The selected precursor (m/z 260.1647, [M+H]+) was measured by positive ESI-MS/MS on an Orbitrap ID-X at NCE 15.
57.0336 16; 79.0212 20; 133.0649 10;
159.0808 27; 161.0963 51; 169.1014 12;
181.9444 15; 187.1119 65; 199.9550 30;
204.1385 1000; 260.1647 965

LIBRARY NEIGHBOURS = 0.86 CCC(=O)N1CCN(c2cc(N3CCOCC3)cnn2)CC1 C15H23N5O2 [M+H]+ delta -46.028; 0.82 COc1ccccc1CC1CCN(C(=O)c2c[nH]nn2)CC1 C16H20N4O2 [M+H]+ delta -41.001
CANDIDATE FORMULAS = C16H21NO2 (+0.8 ppm), C9H21N7S (-1.9 ppm), C6H19F2N7O2 (+2.3 ppm); 5 CHNOPSFCl formulas within 5 ppm
FORMULA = C16H21NO2
SMILES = CCC(=O)NCCC1CCc2ccc3c(c21)CCO3
NAME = Ramelteon
